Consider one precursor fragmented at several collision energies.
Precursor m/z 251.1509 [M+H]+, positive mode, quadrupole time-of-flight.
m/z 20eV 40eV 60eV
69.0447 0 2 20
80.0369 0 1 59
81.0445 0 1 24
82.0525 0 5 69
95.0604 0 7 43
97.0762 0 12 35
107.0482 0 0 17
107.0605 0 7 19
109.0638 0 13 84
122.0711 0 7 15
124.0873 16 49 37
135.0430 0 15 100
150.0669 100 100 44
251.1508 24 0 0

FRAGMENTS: 150.0669 C7H8N3O+; 124.0873 C6H10N3+; 122.0711 C6H8N3+; 107.0605 C6H7N2+; 97.0762 C5H9N2+; 95.0604 C5H7N2+; 82.0525 C4H6N2+; 81.0445 C4H5N2+
FORMULA: C12H18N4O2
SMILES: CCc1ncc(NC(=O)NC2(CO)CCC2)cn1
NAME: 1-(2-ethylpyrimidin-5-yl)-3-[1-(hydroxymethyl)cyclobutyl]urea
